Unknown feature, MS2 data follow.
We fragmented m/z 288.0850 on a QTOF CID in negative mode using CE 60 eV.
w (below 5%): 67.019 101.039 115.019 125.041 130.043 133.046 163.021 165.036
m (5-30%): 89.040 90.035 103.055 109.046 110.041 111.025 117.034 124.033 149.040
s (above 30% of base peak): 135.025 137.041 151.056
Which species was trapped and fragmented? [M-H]-. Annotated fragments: 151.056 C9H8FO-; 137.041 C8H6FO-; 135.025 C8H4FO-; 124.033 C7H5FO-; 110.041 C6H5FN-. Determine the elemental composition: C16H13F2NO2. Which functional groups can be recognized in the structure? amide; benzene ring; aryl fluoride. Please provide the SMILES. c1c(F)ccc2c1CC(C(=O)Nc1cccc(F)c1)CO2.
